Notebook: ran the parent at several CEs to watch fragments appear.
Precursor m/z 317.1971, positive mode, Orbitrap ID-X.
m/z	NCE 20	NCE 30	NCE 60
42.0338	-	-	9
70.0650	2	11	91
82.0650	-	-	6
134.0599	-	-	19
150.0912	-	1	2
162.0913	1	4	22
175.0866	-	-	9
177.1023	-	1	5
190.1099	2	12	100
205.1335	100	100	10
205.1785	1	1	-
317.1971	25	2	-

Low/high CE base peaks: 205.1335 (C12H17N2O+) / 190.1099 (C11H14N2O+).
ADDUCT	[M+H]+
FRAGMENTS	205.1335 C12H17N2O+; 190.1099 C11H14N2O+; 162.0913 C10H12NO+; 134.0599 C8H8NO+; 70.0650 C4H8N+
FORMULA	C17H24N4O2
SMILES	COc1ccccc1N1CCN(Cc2nc(C(C)C)no2)CC1
